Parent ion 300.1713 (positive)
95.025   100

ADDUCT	[M+H]+
NEUTRAL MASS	299.1634
FORMULA	C17H21N3O2
FRAGMENTS	95.025 C4H3N2O+
SMILES	c12ccccc1N(C(=O)c1cnn(CC(C)C)c1)CC2CO
INSTRUMENT	Bruker timsTOF Pro 2
COLLISION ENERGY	60 eV
CCS	172.8
